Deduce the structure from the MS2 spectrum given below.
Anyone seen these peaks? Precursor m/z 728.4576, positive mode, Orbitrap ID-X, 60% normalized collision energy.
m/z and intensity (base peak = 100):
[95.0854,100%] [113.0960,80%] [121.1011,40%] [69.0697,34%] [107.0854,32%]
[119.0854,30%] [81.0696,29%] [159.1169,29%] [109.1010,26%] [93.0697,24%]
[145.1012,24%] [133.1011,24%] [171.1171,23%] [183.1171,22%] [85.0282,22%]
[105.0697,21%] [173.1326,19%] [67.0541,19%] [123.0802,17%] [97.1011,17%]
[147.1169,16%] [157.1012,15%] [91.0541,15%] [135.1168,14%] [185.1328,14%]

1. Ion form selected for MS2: [M+NH4]+
2. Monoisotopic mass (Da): 710.4241
3. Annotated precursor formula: C38H66NO12+
4. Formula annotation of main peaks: 159.1169 C12H15+; 121.1011 C9H13+; 119.0854 C9H11+; 113.0960 C7H13O+; 107.0854 C8H11+; 95.0854 C7H11+; 81.0696 C6H9+; 69.0697 C5H9+
5. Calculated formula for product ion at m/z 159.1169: C12H15+
6. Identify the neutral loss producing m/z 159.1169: C26H51NO12
7. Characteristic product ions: 69.0697 = prenyl cation
8. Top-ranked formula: C38H62O12
9. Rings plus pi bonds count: 8
10. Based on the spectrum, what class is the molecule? Steroidal glycosides
11. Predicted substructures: ester, ketone, alcohol, glycoside, steroid-type tetracycle
12. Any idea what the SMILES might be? CC(=O)OC1CC2(C)C3CC=C4C(CC(OC5OC(CO)C(O)C(O)C5O)C(O)C4(C)C)C3(C)CCC2(C)C1C(C)(O)C(=O)CCC(C)(C)O
